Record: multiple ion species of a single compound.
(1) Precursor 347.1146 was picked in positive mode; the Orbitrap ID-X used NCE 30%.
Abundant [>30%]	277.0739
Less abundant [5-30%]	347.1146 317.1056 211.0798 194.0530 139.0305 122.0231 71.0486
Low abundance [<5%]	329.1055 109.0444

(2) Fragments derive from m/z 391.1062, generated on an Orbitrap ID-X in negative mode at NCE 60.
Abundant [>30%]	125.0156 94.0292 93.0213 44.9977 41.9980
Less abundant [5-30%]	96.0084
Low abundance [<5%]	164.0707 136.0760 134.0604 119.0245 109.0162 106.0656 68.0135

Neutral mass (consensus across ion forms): 346.1073 from 347.1146 as [M+H]+, 346.1080 from 391.1062 as [M+HCOO]-
Formula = C18H19ClN2O3
Fragments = from the [M+HCOO]- precursor, 106.0656 C7H8N-; 94.0292 C5H4NO-; 41.9980 CNO-
Smiles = O=C(NCCc1ccc(Cl)cc1)c1ccnc(OC2CCOC2)c1
